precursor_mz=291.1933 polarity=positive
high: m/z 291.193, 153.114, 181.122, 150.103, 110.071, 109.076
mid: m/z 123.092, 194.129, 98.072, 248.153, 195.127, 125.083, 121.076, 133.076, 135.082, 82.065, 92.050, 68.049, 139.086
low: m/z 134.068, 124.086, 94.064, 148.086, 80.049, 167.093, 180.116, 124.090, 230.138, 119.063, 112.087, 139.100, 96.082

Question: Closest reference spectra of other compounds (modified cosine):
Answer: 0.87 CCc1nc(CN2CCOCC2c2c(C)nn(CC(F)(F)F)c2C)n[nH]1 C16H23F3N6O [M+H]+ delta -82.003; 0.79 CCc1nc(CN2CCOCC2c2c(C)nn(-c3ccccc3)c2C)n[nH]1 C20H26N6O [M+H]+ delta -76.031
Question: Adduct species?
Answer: [M+H]+
Question: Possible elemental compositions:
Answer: C14H22N6O (+1.8 ppm), C12H27N4O2P (-3.9 ppm), C16H28F2S (-6.7 ppm), C11H26N6OS (-9.8 ppm); 13 CHNOPSFCl formulas within 10 ppm
Question: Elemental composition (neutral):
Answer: C14H22N6O
Question: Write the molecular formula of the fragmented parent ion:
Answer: C14H23N6O+
Question: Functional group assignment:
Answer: tertiary amine, morpholine, pyrazole
Question: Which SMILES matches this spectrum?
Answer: CCc1nc(CN2CCOCC2c2c(C)n[nH]c2C)n[nH]1
Question: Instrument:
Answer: Bruker timsTOF Pro 2
Question: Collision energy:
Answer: 20/40/60 eV combined
Question: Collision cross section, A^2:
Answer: 168.9
